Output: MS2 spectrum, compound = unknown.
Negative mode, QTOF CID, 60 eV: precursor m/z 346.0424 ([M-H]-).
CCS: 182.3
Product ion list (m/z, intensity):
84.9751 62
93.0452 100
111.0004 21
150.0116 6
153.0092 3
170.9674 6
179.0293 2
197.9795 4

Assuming [M-H]-, subtracting the adduct gives 346.0424 + 1.0073 = 347.0497 Da for the neutral.
Taking C16H14ClN3O2S from the 106 candidates at 10 ppm (+0.4 ppm error, RDBE 11).
Main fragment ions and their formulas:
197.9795 C8H5ClNOS-, loss of C8H8N2O
150.0116 C8H5ClN-, loss of C8H8N2O2S
111.0004 C6H4Cl-, loss of C10H9N3O2S
93.0452 C5H5N2-, loss of C11H8ClNO2S
84.9751 C3HOS-, loss of C13H12ClN3O
Substructure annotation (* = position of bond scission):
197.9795 *SCN(*)C(=O)c1ccc(Cl)cc1
111.0004 *c1ccc(Cl)cc1
93.0452 *Nc1cccnc1
It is 3-(4-chlorobenzoyl)-N-(pyridin-3-yl)-1,3-thiazolidine-4-carboxamide, C16H14ClN3O2S; SMILES string c1(Cl)ccc(C(=O)N2CSCC2C(=O)Nc2cccnc2)cc1.
